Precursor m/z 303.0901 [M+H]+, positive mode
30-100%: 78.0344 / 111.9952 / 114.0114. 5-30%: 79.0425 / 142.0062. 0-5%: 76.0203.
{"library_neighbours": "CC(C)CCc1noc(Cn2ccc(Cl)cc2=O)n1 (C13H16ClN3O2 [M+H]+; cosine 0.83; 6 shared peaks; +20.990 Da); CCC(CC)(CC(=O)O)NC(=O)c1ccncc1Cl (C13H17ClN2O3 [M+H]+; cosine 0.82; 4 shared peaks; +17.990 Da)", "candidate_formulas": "C8H17Cl2FN6O (+1.1 ppm), C16H15ClN2O2 (+2.0 ppm), C9H17F2N2O5P (-4.9 ppm), C9H17F3N4S2 (-6.1 ppm), C13H15FO7 (+8.7 ppm); 55 CHNOPSFCl formulas within 10 ppm", "formula": "C16H15ClN2O2", "fragments": "114.0114 C5H5ClN+, 111.9952 C5H3ClN+, 78.0344 C5H4N+", "smiles": "O=C(Cn1cc(Cl)ccc1=O)N1CCCc2ccccc21", "instrument": "Bruker timsTOF Pro 2", "collision_energy": "60 eV", "ccs": "248.8"}
